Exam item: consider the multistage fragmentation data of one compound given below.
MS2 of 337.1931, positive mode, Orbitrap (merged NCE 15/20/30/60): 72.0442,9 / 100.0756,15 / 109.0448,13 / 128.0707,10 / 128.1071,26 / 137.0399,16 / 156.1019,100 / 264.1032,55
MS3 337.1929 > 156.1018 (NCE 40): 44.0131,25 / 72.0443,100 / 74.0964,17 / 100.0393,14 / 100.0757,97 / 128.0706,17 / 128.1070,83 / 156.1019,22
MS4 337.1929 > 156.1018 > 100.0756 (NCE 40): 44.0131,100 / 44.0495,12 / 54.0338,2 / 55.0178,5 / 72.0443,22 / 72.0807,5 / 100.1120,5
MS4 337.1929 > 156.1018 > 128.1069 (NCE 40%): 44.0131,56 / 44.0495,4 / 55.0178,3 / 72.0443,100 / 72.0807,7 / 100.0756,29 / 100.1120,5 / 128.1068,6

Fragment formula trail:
C18H26FN2O3+ -(C10H12FNO)-> C8H14NO2+ -(C3H4O)-> C5H10NO+
C18H26FN2O3+ -(C10H12FNO)-> C8H14NO2+ -(CO)-> C7H14NO+
1. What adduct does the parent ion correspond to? [M+H]+
2. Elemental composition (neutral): C18H25FN2O3
3. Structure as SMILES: c1cc(F)cc(OC2CCN(C(=O)CCC(=O)N(CC)CC)C2)c1
